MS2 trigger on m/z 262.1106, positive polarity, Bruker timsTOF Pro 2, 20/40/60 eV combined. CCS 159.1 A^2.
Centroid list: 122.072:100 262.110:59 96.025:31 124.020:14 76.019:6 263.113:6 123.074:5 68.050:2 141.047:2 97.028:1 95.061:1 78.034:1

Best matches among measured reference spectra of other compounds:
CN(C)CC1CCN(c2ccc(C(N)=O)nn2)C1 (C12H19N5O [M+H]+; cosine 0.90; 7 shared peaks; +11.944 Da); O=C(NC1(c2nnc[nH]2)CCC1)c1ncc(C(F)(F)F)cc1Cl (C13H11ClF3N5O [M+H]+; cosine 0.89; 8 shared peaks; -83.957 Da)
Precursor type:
[M+H]+
What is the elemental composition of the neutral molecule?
C12H12FN5O
Fragment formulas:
124.020 C6H3FNO+, 96.025 C5H3FN+, 76.019 C5H2N+
Name:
5-fluoro-N-{5H,6H,7H,8H-[1,2,4]triazolo[1,5-a]pyridin-8-yl}pyridine-3-carboxamide
What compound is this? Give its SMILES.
O=C(NC1CCCn2ncnc21)c1cncc(F)c1
